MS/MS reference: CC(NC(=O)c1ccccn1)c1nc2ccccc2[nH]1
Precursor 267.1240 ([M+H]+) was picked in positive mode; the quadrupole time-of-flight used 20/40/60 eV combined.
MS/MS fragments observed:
267.124 (16), 145.077 (100), 123.056 (2), 119.061 (5), 106.029 (2), 92.050 (20), 78.034 (7), 65.039 (3)
Ion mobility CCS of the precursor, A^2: 162.4
